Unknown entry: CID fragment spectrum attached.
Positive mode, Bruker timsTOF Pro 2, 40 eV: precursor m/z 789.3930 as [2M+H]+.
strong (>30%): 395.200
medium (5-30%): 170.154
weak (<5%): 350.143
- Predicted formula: C20H30N2O4S
- SMILES: CCNS(=O)(=O)c1ccc(CC(=O)N2CCC(C3CCCOC3)CC2)cc1
